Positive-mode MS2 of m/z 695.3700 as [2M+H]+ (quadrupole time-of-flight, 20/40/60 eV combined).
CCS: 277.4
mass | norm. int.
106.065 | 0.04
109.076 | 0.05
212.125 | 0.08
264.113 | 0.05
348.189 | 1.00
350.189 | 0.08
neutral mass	347.1809
formula	C19H23F2N3O
fragments	348.189 C19H24F2N3O+, 212.125 C12H16F2N+, 109.076 C6H9N2+
smiles	Cc1n[nH]c(C)c1CC(=O)N1CCC(Cc2cccc(F)c2F)CC1
